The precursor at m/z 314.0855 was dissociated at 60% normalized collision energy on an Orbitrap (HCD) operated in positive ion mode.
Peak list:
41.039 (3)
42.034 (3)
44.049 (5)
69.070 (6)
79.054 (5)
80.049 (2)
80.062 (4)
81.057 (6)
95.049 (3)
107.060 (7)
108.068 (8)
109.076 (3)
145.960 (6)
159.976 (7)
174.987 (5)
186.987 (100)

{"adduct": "[M+H]+", "formula": "C13H20BrN3O", "smiles": "Cc1nn(CC(=O)N(C)C2CCCC2)c(C)c1Br"}
